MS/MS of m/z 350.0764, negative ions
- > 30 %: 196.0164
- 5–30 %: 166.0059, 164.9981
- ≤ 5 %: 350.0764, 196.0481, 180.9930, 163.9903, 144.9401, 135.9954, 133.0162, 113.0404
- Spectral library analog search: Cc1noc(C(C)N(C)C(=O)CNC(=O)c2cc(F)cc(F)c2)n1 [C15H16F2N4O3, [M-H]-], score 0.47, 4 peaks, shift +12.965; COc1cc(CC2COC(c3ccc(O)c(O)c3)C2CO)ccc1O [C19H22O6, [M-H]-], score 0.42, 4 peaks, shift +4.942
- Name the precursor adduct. [M-H]-
- Provide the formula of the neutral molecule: C15H17ClF3NO3
- How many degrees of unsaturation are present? 6
- Translate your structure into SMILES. COCc1cc(Cl)ccc1NC(=O)C1(C(F)(F)F)CCOCC1
- Instrument: Orbitrap ID-X
- Energy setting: NCE 45%
